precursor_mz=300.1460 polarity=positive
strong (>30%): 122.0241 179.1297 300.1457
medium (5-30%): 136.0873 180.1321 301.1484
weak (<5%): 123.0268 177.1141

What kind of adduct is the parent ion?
[M+H]+
Exact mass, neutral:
299.1382
What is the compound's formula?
C15H17N5O2
Give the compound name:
5-[4-(4-methylpyrimidin-2-yl)piperazine-1-carbonyl]-1,2-dihydropyridin-2-one
2D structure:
[nH]1cc(C(=O)N2CCN(c3nccc(C)n3)CC2)ccc1=O
Instrument:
Bruker timsTOF Pro 2
Energy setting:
20 eV
Collision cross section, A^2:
168.1
